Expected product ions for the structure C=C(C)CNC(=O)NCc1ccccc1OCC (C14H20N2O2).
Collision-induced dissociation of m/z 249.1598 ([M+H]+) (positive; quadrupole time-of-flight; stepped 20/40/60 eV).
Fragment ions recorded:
strong (>30%): 91.055 [C7H7+] 135.081 [C9H11O+]
medium (5-30%): 77.039 [C6H5+] 79.054 [C6H7+] 107.049 [C7H7O+] 107.086 [C8H11+] 189.128 249.160 [C14H21N2O2+]
weak (<5%): 65.039 [C5H5+] 105.070 [C8H9+] 115.054 [C9H7+] 117.070 [C9H9+] 161.095
